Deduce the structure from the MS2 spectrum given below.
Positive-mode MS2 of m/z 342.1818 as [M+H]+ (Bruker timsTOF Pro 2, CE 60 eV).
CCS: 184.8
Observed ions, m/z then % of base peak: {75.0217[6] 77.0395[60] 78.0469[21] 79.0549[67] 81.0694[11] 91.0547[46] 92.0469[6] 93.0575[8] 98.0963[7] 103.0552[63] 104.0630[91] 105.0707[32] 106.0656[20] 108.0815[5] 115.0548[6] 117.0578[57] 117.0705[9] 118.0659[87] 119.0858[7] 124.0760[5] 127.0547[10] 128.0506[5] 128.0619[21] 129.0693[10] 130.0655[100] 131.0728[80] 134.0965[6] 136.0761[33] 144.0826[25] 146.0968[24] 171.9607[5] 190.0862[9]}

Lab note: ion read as [M+H]+, so M = 342.1818 - 1.0073 = 341.1745 Da.
Accurate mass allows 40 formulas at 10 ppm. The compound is C19H23N3O3 (+1.7 ppm, 10 rings plus double bonds).
Sub-formulas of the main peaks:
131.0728 C9H9N+, loss of C10H15N2O3
130.0655 C9H8N+, loss of C10H16N2O3
118.0659 C8H8N+, loss of C11H16N2O3
117.0578 C8H7N+, loss of C11H17N2O3
104.0630 C8H8+, loss of C11H16N3O3
103.0552 C8H7+, loss of C11H17N3O3
91.0547 C7H7+, loss of C12H17N3O3; benzyl/tropylium
79.0549 C6H7+, loss of C13H17N3O3
77.0395 C6H5+, loss of C13H19N3O3; phenyl
Portions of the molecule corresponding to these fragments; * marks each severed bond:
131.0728 *CNC(C)c1cccc(*)c1
130.0655 *CNC(C)c1cccc(*)c1
118.0659 *NC(C)c1cccc(*)c1
117.0578 *NC(C)c1cccc(*)c1
Assigned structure CC(NCc1noc2c1CCCC2)c1cccc(N2CCOC2=O)c1; molecular formula C19H23N3O3.
